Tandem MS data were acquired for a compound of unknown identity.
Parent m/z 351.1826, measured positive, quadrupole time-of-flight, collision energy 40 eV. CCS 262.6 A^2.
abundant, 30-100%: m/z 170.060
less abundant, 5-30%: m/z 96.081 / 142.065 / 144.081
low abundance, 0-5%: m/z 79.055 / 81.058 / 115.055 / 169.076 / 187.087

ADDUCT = [M+H]+
FORMULA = C20H22N4O2
NAME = rac-N-[(1R,2R)-2-hydroxy-4-[(1H-imidazol-1-yl)methyl]cyclopentyl]-4-phenyl-1H-pyrrole-3-carboxamide
SMILES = O=C(NC1CC(Cn2ccnc2)CC1O)c1c[nH]cc1-c1ccccc1
